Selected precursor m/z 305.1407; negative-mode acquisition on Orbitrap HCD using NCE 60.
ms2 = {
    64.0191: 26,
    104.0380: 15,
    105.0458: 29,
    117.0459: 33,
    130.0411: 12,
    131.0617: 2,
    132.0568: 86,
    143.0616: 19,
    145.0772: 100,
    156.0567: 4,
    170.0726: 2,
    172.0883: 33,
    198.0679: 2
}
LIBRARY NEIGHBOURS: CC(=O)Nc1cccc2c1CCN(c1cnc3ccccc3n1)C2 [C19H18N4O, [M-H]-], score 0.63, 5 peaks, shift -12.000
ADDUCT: [M-H]-
NEUTRAL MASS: 306.1481
CANDIDATE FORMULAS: C18H18N4O (-0.3 ppm), C10H22N6O3S (+1.9 ppm), C12H23ClF4N2 (-2.0 ppm), C13H18F4N4 (+4.0 ppm), C7H21ClF2N8O (-4.9 ppm); 15 CHNOPSFCl formulas within 5 ppm
FORMULA: C18H18N4O
SMILES: Cc1cc(NC2CCC(=O)NC2c2ccccc2)ncc1C#N
